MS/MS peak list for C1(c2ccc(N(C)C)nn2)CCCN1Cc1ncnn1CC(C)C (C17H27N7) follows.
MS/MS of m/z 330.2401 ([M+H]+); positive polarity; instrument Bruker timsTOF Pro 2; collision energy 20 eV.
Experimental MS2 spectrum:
big peaks (>30%): 205.1455 [C11H17N4+]; 330.2406 [C17H28N7+]
mid-size peaks (5-30%): 164.1192 [C9H14N3+]; 176.1192 [C10H14N3+]
small peaks (<5%): 167.1299 [C8H15N4+]
